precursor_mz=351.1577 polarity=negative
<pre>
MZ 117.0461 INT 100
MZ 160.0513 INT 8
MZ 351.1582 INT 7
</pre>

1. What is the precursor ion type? [M-H]-
2. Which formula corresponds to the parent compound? C18H20N6O2
3. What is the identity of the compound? N-[(2R,3R)-1-methyl-2-(1-methyl-1H-imidazol-5-yl)-6-oxopiperidin-3-yl]-1H-indazole-3-carboxamide
4. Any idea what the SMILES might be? CN1C(=O)CCC(NC(=O)c2n[nH]c3ccccc23)C1c1cncn1C
5. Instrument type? Bruker timsTOF Pro 2
6. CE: 40 eV
7. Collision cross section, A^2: 189.2
